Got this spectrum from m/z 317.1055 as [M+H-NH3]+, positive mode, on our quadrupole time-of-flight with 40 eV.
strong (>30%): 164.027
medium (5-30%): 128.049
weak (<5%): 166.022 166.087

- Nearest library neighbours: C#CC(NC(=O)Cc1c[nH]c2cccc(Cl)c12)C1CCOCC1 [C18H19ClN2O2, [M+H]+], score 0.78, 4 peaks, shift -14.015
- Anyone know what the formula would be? C17H20ClN3O2
- Proposed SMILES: c12cc(Cl)ccc1ccn2CC(=O)NC1(C(N)=O)CCCCC1
- Any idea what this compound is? 1-[2-(6-chloro-1H-indol-1-yl)acetamido]cyclohexane-1-carboxamide
